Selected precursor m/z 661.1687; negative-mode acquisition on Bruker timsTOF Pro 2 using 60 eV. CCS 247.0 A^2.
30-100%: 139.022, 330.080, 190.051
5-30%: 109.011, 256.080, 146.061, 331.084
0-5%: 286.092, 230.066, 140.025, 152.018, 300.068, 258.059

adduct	[2M-H]-
neutral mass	331.0878
formula	C17H17NO4S
precursor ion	C34H33N2O8S2-
fragments	330.080 C17H16NO4S-, 256.080 C15H14NOS-, 190.051 C10H8NO3-, 139.022 C7H7OS-, 109.011 C6H5S-
groups	carboxylic acid, amide, benzene ring, thiophene
smiles	O=C(O)c1cccc(CCNC(=O)c2cc3c(s2)CCOC3)c1
name	3-[2-({4H,6H,7H-thieno[3,2-c]pyran-2-yl}formamido)ethyl]benzoic acid
